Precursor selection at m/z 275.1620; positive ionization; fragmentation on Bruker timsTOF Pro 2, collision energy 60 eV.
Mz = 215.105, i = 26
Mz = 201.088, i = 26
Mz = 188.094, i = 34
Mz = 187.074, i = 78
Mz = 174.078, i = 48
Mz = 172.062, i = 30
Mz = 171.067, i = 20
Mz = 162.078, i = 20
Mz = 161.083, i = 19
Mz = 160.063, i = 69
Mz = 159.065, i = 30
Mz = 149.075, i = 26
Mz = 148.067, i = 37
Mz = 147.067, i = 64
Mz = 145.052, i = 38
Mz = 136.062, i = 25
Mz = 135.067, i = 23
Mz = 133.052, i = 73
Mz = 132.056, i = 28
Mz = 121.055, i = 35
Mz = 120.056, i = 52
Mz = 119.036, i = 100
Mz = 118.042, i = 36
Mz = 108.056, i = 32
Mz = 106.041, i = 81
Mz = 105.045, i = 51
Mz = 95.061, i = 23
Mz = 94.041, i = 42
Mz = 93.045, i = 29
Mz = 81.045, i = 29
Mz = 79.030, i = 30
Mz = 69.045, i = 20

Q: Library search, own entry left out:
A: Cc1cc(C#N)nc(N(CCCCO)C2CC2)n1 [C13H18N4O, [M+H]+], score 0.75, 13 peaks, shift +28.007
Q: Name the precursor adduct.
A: [M+H]+
Q: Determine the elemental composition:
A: C13H18N6O
Q: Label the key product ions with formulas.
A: 187.074 C8H7N6+, 119.036 C5H3N4+, 106.041 C5H4N3+
Q: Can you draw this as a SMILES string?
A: CC1CN(c2ncnc(-n3cccn3)c2N)CCCO1
Q: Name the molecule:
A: 4-(2-methyl-1,4-oxazepan-4-yl)-6-(1H-pyrazol-1-yl)pyrimidin-5-amine
